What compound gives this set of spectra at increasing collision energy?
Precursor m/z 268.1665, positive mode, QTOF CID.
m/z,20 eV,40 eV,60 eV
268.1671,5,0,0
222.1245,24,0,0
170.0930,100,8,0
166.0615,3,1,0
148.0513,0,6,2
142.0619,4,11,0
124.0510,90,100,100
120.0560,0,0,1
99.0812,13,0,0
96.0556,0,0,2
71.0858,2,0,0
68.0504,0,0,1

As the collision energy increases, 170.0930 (C7H12N3O2+) gives way to 124.0510 (C5H6N3O+) as the dominant ion.
Ion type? [M+H]+. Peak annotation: 222.1245 C11H16N3O2+; 170.0930 C7H12N3O2+; 142.0619 C5H8N3O2+; 124.0510 C5H6N3O+; 99.0812 C6H11O+. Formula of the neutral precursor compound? C13H21N3O3. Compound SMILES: CCOC(=O)c1cn(C)nc1NC(=O)CC(C)(C)C.
